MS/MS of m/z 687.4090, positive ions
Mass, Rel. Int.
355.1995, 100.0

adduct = [2M+Na]+
formula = C19H28N2O3
instrument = Bruker timsTOF Pro 2
collision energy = 40 eV
ccs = 263.3
